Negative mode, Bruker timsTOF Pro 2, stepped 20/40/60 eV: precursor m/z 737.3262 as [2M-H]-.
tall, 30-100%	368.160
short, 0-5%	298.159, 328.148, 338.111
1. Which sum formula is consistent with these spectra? C18H22F3N3O2
